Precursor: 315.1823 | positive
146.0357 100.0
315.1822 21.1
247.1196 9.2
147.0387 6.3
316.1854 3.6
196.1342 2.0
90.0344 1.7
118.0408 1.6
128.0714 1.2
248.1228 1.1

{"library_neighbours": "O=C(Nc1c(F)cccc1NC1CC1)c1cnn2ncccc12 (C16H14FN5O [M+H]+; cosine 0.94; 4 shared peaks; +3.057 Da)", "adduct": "[M+H]+", "neutral_mass": "314.1743", "candidate_formulas": "C17H22N4O2 (+2.4 ppm), C9H26N6O4S (+4.5 ppm), C12H22F4N4O (+6.5 ppm); 28 CHNOPSFCl formulas within 10 ppm", "formula": "C17H22N4O2", "groups": "amide, pyrazole", "smiles": "O=C(c1cnn2ncccc12)N(CC1CCCO1)C1CCCC1", "instrument": "Bruker timsTOF Pro 2", "collision_energy": "20/40/60 eV combined"}
